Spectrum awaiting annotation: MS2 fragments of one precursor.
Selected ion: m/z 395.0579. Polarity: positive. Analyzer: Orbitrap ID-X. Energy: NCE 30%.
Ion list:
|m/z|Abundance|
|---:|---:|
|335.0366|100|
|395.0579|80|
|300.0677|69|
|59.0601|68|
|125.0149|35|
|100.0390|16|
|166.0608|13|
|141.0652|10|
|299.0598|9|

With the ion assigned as [M+H]+, the free molecule has mass 395.0579 - 1.0073 = 394.0506.
Formula: C16H15ClN4O4S, +0.9 ppm, RDBE 11 (one of 116 candidates at 5 ppm).
Reading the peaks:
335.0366 C14H12ClN4O2S+, loss of C2H4O2
299.0598 C14H11N4O2S+, loss of C2H5ClO2
125.0149 C7H6Cl+, loss of C9H10N4O4S; chlorobenzyl
Here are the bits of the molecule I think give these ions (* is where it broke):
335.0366 *Cn1c(Sc2cccc(Cl)c2)nc2c(=O)n(C)c(=O)n(C)c21
299.0598 *Cn1c(Sc2cccc(*)c2)nc2c(=O)n(C)c(=O)n(C)c21
These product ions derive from COC(=O)Cn1c(Sc2cccc(Cl)c2)nc2c(=O)n(C)c(=O)n(C)c21, molecular formula C16H15ClN4O4S.
